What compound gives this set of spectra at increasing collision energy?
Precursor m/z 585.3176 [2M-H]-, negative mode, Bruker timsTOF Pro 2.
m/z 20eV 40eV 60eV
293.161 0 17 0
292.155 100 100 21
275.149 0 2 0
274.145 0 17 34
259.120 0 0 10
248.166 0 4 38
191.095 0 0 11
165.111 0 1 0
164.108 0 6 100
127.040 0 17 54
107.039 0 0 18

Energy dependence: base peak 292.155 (C16H22NO4-) at low CE -> 164.108 (C10H14NO-) at high CE.
Q: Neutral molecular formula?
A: C16H23NO4
Q: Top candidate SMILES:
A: c1ccc(NC(=O)CC(C)(C)C(=O)O)cc1OC(C)CC
Q: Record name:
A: 3-{[3-(butan-2-yloxy)phenyl]carbamoyl}-2,2-dimethylpropanoic acid
